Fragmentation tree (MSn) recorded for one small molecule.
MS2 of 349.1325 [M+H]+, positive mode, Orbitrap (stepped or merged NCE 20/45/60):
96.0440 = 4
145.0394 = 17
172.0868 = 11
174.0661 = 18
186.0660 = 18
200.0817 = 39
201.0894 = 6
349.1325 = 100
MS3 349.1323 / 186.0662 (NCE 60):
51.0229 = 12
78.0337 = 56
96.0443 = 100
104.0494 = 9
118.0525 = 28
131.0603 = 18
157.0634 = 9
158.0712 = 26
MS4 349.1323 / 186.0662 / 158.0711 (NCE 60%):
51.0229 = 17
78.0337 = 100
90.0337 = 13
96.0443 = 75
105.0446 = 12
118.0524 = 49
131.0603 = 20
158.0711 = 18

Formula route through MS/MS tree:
C16H21N4O3S+, minus C6H13NO2S gives C10H8N3O+, minus CO gives C9H8N3+
- Give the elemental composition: C16H20N4O3S
- Output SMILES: CN(CC1CN(c2cc(=O)n3ccccc3n2)C1)S(=O)(=O)C1CC1
- What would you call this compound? N-methyl-N-[(1-{4-oxo-4H-pyrido[1,2-a]pyrimidin-2-yl}azetidin-3-yl)methyl]cyclopropanesulfonamide
